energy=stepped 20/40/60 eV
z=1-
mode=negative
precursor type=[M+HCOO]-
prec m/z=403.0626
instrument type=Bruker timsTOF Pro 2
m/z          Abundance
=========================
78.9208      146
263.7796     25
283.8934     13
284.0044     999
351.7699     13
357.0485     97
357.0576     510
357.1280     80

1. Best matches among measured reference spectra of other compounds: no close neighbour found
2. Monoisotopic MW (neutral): 358.0641
3. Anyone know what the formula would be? C13H19BrN4O3
4. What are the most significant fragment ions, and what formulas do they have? 357.0576 C13H18BrN4O3-; 284.0044 C10H11BrN3O2-; 78.9208 Br-
5. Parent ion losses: CH2O2 (formic acid from the adduct) to 357.0576
6. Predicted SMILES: C(=O)(c1nn(C)cc1Br)N1CCCC(O)(CC(=O)NC)C1
